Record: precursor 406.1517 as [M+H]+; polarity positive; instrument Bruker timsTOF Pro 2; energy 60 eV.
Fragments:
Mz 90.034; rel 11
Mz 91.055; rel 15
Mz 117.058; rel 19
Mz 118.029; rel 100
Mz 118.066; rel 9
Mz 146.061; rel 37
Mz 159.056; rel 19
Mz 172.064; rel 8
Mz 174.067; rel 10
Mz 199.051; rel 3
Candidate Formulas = C15H33Cl2N3OS2 (+0.5 ppm), C21H19N5O4 (+1.8 ppm), C19H29Cl2NO4 (-7.3 ppm), C17H29ClN3O2PS (+9.3 ppm); 136 CHNOPSFCl formulas within 10 ppm
Formula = C21H19N5O4
Rdbe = 15
Smiles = CCn1nnc2cc(C(=O)Nc3ccc(OCC(=O)OC)c4ncccc34)ccc21
Name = methyl 2-{[5-(1-ethyl-1H-1,2,3-benzotriazole-5-amido)quinolin-8-yl]oxy}acetate
